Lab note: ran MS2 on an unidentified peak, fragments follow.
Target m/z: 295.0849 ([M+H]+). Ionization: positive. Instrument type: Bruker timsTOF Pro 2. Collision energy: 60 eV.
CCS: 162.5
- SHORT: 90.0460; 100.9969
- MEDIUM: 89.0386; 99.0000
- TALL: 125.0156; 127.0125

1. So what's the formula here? C14H15ClN2O3
2. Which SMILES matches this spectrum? CCN(Cc1nc(C(=O)O)co1)Cc1ccccc1Cl
